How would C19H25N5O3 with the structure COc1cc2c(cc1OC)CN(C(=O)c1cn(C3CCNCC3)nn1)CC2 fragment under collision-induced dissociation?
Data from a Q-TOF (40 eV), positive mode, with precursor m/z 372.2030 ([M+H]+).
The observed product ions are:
strong (>30%): 84.0822 177.0852 192.1030 194.1186
medium (5-30%): 82.0661 148.0761 161.0843 162.0914 165.0919 176.0718 289.1301
weak (<5%): 147.0681 179.0953 190.0869 203.1081 220.0971
CCS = 198.1
